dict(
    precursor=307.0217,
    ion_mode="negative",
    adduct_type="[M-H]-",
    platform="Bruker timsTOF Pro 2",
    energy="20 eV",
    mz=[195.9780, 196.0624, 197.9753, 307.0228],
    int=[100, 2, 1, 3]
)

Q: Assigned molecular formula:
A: C10H8ClF3N4O2
Q: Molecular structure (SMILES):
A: Cn1nc(Cn2cc(C(F)(F)F)cc(Cl)c2=O)[nH]c1=O
